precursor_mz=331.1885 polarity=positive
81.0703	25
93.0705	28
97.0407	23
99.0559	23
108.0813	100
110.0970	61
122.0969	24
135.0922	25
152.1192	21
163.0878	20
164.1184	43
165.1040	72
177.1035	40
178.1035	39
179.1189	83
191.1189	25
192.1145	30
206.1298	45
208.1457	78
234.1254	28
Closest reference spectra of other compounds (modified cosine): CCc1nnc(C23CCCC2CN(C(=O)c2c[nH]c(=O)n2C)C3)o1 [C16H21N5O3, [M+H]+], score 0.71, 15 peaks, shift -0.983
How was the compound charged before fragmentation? [M+H]+
Anyone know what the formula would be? C16H22N6O2
For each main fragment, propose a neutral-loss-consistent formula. 208.1457 C11H18N3O+, 179.1189 C10H15N2O+, 108.0813 C7H10N+
Please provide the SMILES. CCc1nnc(C23CCCC2CN(C(=O)c2cnnn2CC)C3)o1
Instrument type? Bruker timsTOF Pro 2
CE: 40 eV
CCS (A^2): 180.4
